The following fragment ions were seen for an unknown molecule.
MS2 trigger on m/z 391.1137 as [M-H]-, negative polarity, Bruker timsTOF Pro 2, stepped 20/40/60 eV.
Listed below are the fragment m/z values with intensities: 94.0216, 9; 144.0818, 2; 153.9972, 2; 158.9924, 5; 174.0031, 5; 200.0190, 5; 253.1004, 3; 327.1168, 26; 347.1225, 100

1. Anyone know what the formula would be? C19H21FN2O4S
2. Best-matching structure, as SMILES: O=C(O)c1ccc(S(=O)(=O)NC2CCN(Cc3ccccc3)CC2)cc1F
